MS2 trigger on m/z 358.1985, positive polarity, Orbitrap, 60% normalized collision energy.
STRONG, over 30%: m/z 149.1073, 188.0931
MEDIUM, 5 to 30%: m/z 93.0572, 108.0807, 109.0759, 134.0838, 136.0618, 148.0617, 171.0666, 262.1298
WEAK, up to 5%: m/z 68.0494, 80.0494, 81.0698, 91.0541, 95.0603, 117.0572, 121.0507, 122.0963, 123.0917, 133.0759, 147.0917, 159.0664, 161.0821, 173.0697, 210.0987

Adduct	[M+H]+
Formula	C17H23N7O2
Smiles	Cc1n[nH]c(C)c1C1CCCN1c1ncnc2c1ncn2C(CO)CO
